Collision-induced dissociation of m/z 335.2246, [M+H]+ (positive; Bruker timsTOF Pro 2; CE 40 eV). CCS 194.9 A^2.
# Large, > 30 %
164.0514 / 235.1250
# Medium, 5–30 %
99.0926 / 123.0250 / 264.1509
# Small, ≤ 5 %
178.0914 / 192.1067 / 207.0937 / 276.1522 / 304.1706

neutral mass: 334.2169
formula: C18H27FN4O
groups: amide; primary amine; tertiary amine; aniline nitrogen; benzene ring; piperazine; pyrrolidine
smiles: CCN1CCN(c2ccc(C(=O)N3CCC(CN)C3)cc2F)CC1
